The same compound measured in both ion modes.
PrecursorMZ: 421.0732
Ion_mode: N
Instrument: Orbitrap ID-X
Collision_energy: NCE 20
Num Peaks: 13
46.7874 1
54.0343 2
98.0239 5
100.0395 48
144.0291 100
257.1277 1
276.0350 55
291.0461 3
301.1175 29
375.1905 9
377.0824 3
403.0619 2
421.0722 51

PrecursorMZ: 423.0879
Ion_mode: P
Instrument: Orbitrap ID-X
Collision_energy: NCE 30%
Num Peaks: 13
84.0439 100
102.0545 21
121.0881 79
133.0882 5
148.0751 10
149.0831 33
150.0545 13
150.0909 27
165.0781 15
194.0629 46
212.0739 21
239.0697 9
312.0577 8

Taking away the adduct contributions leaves 422.0805 from 421.0732 as [M-H]-, 422.0806 from 423.0879 as [M+H]+.
1. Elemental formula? C15H22N2O8S2
2. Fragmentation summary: from the [M-H]- precursor, 144.0291 C5H6NO4-; 100.0395 C4H6NO2-; 98.0239 C4H4NO2-
3. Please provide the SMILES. Cc1ccc(S(=O)(=O)NC(CCC(=O)O)C(=O)O)c(C)c1N(C)S(C)(=O)=O
